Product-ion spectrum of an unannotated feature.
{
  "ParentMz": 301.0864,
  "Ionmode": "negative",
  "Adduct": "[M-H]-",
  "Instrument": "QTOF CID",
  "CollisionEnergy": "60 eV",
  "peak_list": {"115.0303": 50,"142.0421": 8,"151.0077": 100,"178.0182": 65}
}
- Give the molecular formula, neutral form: C15H15ClN4O
- Any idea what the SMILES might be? Cc1noc(C)c1C(C)Nc1cnc2cc(Cl)ccc2n1
- Substance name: 6-chloro-N-[1-(3,5-dimethyl-1,2-oxazol-4-yl)ethyl]quinoxalin-2-amine
